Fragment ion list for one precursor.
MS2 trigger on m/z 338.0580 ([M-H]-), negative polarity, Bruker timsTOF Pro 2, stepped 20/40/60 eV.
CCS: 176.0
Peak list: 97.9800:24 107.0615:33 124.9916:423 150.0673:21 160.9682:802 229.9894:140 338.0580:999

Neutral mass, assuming [M-H]-: 338.0580 + 1.0073 = 339.0653 Da.
10 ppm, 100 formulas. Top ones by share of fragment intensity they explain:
C13H15ClN5O2P +0.3 ppm, 100%
C14H15Cl2N5O -0.3 ppm, 100%
C10H18N3O6PS -0.3 ppm, 100%
C11H18ClN3O5S -0.9 ppm, 100%
Tie-break: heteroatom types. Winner C14H15Cl2N5O (-0.3 ppm, RDBE 9); runner-up C13H15ClN5O2P needs more element kinds.
So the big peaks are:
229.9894 C8H6Cl2N3O-, loss of C6H8N2
160.9682 C5H3Cl2N2-, loss of C9H11N3O
124.9916 C5H2ClN2-, loss of C9H12ClN3O
107.0615 C6H7N2-, loss of C8H7Cl2N3O
Compound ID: N-{2-[(3,5-dichloropyridin-2-yl)amino]ethyl}-4-ethylpyrimidine-5-carboxamide; molecular formula C14H15Cl2N5O; SMILES CCc1ncncc1C(=O)NCCNc1ncc(Cl)cc1Cl
